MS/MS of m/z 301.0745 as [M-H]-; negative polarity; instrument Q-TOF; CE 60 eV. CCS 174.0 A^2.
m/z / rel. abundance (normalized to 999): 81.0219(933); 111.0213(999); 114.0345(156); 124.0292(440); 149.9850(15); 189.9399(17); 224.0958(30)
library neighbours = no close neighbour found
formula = C14H11FN4O3
smiles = c1cn(Cc2nc(Cc3cccc(F)c3)no2)c(=O)[nH]c1=O
